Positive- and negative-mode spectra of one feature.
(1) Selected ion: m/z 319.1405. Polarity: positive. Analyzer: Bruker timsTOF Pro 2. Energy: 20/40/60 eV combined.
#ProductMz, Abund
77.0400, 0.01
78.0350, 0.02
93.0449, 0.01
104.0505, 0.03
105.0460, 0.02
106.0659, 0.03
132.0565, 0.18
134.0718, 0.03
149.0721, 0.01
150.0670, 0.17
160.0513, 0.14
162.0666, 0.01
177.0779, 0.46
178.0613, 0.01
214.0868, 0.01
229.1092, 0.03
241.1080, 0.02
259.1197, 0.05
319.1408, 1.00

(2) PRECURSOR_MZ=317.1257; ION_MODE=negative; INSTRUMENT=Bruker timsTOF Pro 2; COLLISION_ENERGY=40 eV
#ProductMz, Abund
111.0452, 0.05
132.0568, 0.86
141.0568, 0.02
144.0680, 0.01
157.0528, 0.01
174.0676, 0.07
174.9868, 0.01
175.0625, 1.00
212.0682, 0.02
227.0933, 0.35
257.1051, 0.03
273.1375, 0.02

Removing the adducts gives 318.1332 from 319.1405 as [M+H]+, 318.1330 from 317.1257 as [M-H]-.
Deduce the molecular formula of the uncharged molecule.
C15H18N4O4
What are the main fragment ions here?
from the [M+H]+ precursor, 259.1197 C13H15N4O2+; 177.0779 C8H9N4O+; 160.0513 C8H6N3O+; 132.0565 C7H6N3+; 104.0505 C7H6N+
2D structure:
Cc1[nH]nc2ncc(C(=O)NC3(CC(=O)O)CCOCC3)cc12
